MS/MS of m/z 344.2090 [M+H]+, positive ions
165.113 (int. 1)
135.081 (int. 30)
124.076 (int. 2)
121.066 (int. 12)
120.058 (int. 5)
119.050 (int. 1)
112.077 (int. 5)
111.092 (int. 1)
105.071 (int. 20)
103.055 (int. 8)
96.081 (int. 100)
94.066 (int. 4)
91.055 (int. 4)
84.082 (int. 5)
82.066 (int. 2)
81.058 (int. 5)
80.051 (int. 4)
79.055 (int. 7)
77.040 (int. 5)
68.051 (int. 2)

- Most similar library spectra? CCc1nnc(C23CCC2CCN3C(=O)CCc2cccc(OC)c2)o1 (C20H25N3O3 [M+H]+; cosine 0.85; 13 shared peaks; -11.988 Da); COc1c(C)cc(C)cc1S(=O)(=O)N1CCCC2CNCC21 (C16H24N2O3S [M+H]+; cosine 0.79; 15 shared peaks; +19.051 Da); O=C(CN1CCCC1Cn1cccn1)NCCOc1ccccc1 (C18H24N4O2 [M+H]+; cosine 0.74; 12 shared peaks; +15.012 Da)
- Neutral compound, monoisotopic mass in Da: 343.2008
- Formula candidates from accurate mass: C18H25N5O2 (+2.6 ppm), C18H33NOS2 (+4.0 ppm), C10H29N7O4S (+4.5 ppm), C13H26ClN9 (+5.1 ppm), C12H30ClN5O4 (+9.0 ppm); 28 CHNOPSFCl formulas within 10 ppm
- Top-ranked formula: C18H25N5O2
- Formula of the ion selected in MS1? C18H26N5O2+
- Top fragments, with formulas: 135.081 C9H11O+, 105.071 C8H9+, 96.081 C6H10N+
- What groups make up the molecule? amide, methoxy, tertiary amine, benzene ring, pyrrolidine
- Tentative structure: COc1ccc(CCNC(=O)CN2CCCC2Cn2cncn2)cc1
- Which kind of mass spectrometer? Bruker timsTOF Pro 2
- CE: 60 eV
- CCS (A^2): 175.2
